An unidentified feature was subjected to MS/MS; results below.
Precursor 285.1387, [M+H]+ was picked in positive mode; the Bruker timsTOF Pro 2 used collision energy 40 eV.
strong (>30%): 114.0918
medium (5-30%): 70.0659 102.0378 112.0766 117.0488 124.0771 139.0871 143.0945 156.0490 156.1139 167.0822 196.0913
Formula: C12H20N4O2S
Smiles: CC(C)c1nsc(NC2CCCN(CCO)C2=O)n1
